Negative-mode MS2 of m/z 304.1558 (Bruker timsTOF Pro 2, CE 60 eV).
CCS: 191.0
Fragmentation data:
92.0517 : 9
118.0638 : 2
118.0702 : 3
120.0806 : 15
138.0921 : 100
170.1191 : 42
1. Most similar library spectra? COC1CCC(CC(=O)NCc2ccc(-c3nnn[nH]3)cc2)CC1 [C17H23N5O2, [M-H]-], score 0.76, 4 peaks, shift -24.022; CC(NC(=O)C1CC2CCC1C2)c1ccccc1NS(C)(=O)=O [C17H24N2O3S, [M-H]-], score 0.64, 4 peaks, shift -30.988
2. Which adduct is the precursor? [M-H]-
3. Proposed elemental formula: C17H23NO4
4. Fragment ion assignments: 170.1191 C9H16NO2-; 138.0921 C8H12NO-; 120.0806 C8H10N-
5. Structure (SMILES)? COC(C(=O)NCc1ccc(C(=O)O)cc1)C1CCCCC1
